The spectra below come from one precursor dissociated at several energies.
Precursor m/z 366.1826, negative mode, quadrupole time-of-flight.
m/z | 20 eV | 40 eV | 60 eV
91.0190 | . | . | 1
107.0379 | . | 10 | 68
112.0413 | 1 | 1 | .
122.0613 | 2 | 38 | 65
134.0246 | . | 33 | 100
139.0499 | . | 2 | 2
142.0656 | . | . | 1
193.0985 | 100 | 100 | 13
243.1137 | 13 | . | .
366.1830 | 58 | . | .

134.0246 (C7H4NO2-) becomes the base peak at high energy, while 193.0985 (C10H13N2O2-) holds that role at low energy.
adduct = [M-H]-
fragments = 243.1137 C14H15N2O2-, 193.0985 C10H13N2O2-, 134.0246 C7H4NO2-, 122.0613 C7H8NO-, 107.0379 C6H5NO-
formula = C21H25N3O3
smiles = c12ccccc1CCN(CC(=O)N(C)CC(=O)Nc1cccc(OC)c1)C2
